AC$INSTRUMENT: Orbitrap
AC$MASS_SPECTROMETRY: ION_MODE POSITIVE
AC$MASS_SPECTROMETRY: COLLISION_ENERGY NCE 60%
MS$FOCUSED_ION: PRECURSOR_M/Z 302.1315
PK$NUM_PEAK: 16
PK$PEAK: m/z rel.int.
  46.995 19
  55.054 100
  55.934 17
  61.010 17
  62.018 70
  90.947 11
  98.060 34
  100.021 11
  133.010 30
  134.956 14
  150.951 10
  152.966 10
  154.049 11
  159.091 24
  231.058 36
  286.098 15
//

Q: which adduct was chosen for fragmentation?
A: [M+H]+
Q: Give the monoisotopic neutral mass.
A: 301.1249
Q: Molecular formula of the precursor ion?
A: C16H20N3OS+
Q: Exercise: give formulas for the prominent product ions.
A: 231.058 C12H11N2OS+, 98.060 C5H8NO+, 55.054 C4H7+
Q: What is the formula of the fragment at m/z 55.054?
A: C4H7+
Q: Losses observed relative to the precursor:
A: C4H9N (pyrrolidine) to 231.058
Q: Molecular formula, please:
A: C16H19N3OS
Q: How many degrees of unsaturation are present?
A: 9
Q: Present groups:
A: amide, aniline nitrogen, benzene ring, pyrrolidine, thiazole
Q: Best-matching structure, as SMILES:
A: CN(C)c1nc(-c2ccccc2)c(C(=O)N2CCCC2)s1
Q: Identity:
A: N,N-dimethyl-4-phenyl-5-(1-pyrrolidinylcarbonyl)-1,3-thiazol-2-amine
